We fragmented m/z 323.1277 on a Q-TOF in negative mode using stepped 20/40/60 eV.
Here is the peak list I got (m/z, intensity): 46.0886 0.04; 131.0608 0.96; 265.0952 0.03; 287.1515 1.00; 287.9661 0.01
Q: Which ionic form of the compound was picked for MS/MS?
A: [M+Cl]-
Q: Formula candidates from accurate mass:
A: C15H28OS2 (+0.5 ppm), C12H24ClF3N2 (+1.0 ppm), C15H20N4O2 (-1.1 ppm), C10H21ClN8 (+1.8 ppm), C8H20N10S (-3.5 ppm); 17 CHNOPSFCl formulas within 10 ppm
Q: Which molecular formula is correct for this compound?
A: C15H20N4O2
Q: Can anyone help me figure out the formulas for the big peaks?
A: 287.1515 C15H19N4O2-, 131.0608 C8H7N2-
Q: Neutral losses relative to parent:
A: ClH (hydrogen chloride) to 287.1515
Q: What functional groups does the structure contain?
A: amide, alcohol, secondary amine, benzene ring, pyrrolidine, imidazole
Q: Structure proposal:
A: Cc1nc2ccccc2n1CCNC(=O)C1CC(O)CN1
